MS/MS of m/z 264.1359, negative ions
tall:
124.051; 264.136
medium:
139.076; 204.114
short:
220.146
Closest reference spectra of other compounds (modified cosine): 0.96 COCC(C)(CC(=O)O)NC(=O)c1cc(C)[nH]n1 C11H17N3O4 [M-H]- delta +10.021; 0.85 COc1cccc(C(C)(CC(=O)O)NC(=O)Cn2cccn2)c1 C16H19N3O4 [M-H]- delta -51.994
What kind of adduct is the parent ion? [M-H]-
Which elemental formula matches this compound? C13H19N3O3
Output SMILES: Cc1cc(C(=O)NC2(CC(=O)O)CCCCC2)n[nH]1
Title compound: 2-[1-(5-methyl-1H-pyrazole-3-amido)cyclohexyl]acetic acid
MS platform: Bruker timsTOF Pro 2
CE: 20 eV
Collision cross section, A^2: 164.4
